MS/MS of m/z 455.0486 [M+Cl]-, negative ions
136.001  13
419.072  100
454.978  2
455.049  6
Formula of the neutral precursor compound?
C17H19F3N2O3S2
Which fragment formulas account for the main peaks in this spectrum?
419.072 C17H18F3N2O3S2-, 136.001 C4HF3NO-
Determine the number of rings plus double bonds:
8
Compound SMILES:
Cc1sc(-c2cc(C(F)(F)F)on2)cc1S(=O)(=O)NCCC1=CCCCC1
So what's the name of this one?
N-[2-(CYCLOHEX-1-EN-1-YL)ETHYL]-2-METHYL-5-[5-(TRIFLUOROMETHYL)-1,2-OXAZOL-3-YL]THIOPHENE-3-SULFONAMIDE
Instrument:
Orbitrap ID-X
Collision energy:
NCE 15%
